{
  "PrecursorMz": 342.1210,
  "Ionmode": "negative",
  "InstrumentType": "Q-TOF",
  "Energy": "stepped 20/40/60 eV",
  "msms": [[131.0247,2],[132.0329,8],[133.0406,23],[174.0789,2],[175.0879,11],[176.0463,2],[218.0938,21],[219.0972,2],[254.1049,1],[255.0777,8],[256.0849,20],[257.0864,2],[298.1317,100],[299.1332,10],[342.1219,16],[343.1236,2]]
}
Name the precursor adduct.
[M-H]-
So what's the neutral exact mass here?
343.1281
Parent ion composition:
C16H16N5O4-
Can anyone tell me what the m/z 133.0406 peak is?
C7H5N2O-
What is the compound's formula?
C16H17N5O4
Sum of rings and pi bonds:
11
Proposed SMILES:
CC(C)n1c(=O)[nH]c2ccc(C(=O)Nc3ccn(CC(=O)O)n3)cc21
